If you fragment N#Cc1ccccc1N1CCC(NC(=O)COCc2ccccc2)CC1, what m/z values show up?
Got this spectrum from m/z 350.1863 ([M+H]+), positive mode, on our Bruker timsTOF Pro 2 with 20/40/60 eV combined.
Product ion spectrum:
strong (>30%): 91.054 [C7H7+]
medium (5-30%): 170.096 [C12H12N+] 183.092 [C12H11N2+] 275.155 [C19H19N2+] 350.187 [C21H24N3O2+]
weak (<5%): 65.039 [C5H5+] 167.073 [C12H9N+] 168.079
CCS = 185.5
